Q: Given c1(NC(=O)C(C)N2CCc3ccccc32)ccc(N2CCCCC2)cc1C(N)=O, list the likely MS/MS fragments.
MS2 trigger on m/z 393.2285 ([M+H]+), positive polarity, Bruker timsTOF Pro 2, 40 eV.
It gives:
274.157; 3 = C15H20N3O2+ | 257.130; 41 = C15H17N2O2+ | 246.161; 8 = C14H20N3O+ | 231.150; 11 = C14H19N2O+ | 229.134; 8 = C14H17N2O+ | 220.145; 12 = C12H18N3O+ | 203.119; 3 = C12H15N2O+ | 146.098; 100 = C10H12N+ | 131.073; 3 = C9H9N+
